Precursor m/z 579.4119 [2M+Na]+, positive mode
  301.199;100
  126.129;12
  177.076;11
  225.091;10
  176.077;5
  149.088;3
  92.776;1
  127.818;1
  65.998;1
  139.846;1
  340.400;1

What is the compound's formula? C15H26N4O. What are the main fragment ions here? 301.199 C15H26N4NaO+; 176.077 C7H11N3NaO+; 126.129 C8H16N+. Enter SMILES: CC(C)N1CCCCC1C(=O)NCCc1nccn1C. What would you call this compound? N-[2-(1-methyl-1H-imidazol-2-yl)ethyl]-1-(propan-2-yl)piperidine-2-carboxamide. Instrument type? Bruker timsTOF Pro 2. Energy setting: 60 eV. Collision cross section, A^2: 241.8.
